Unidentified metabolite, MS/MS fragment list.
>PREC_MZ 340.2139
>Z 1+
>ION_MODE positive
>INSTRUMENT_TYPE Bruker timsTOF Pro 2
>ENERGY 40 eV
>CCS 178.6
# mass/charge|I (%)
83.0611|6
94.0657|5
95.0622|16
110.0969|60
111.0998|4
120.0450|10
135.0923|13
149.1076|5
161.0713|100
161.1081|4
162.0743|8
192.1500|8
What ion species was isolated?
[M+H]+
What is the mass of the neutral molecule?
339.2059
Give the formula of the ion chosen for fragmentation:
C19H26N5O+
Major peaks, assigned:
161.0713 C9H9N2O+, 110.0969 C7H12N+, 95.0622 C5H7N2+
What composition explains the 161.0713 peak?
C9H9N2O+
Which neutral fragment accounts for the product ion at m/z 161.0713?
C10H17N3
Give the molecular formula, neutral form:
C19H25N5O
Equivalents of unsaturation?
10
Present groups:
tertiary amine, aniline nitrogen, benzene ring, piperidine, imidazole
Any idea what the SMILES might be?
n1(C)cncc1C1C(CN(C)c2nc3ccccc3o2)CCCN1C
